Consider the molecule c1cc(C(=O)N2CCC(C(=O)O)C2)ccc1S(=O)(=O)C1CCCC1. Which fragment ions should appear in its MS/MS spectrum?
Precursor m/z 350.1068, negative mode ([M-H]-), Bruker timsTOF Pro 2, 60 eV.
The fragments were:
76.0315	37	C6H4-
92.0256	2
119.0376	2	C7H5NO-
132.0453	15	C8H6NO-
133.0325	18	C5H9O2S-
139.9935	100	C6H4O2S-
148.0404	27
196.0086	4	C8H6NO3S-
209.0655	9	C11H13O2S-
